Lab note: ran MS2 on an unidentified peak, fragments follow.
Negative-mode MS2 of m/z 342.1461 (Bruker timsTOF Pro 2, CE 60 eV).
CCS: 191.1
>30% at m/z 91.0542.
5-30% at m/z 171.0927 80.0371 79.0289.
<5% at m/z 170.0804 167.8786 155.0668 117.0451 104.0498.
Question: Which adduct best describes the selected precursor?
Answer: [M-H]-
Question: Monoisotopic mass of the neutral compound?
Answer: 343.1532
Question: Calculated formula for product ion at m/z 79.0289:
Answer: C4H3N2-
Question: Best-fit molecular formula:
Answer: C18H21N3O4
Question: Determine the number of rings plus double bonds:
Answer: 10
Question: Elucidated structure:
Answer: Cc1c(C(=O)N2CCOC(CC(=O)O)C2)cnn1Cc1ccccc1
